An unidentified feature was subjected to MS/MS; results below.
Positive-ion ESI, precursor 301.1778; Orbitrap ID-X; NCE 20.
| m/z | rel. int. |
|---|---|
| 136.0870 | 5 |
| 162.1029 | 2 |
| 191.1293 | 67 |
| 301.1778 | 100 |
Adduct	[M+H]+
Neutral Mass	300.1699
Precursor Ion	C15H21N6O+
Fragments	191.1293 C10H15N4+, 136.0870 C7H10N3+
Formula	C15H20N6O
Rdbe	9
Groups	tertiary amine, piperazine, pyrimidine
Smiles	Cc1cc(N2CCN(Cc3nnc(C4CC4)o3)CC2)ncn1
